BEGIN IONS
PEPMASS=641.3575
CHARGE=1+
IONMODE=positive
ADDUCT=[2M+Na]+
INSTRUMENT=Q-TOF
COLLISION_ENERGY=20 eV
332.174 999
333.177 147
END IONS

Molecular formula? C19H23N3O
Top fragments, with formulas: 332.174 C19H23N3NaO+
